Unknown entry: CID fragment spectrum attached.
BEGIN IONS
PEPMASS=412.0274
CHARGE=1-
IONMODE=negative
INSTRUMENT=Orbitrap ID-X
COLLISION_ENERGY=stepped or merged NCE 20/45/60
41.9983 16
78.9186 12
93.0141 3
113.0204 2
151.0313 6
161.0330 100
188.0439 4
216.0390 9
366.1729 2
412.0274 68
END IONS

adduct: [M-H]-
neutral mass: 413.0351
precursor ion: C17H14BrF3N3O-
fragments: 216.0390 C8H5F3N3O-; 188.0439 C7H5F3N3-; 161.0330 C6H4F3N2-; 78.9186 Br-; 41.9983 CNO-
diagnostic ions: 78.9186 = bromide; 41.9983 = cyanate
formula: C17H15BrF3N3O
rdbe: 10
groups: amide; benzene ring; pyrazole; trifluoromethyl; aryl bromide
smiles: O=C(N1CCc2[nH]nc(C(F)(F)F)c2C1)C1(c2ccc(Br)cc2)CC1
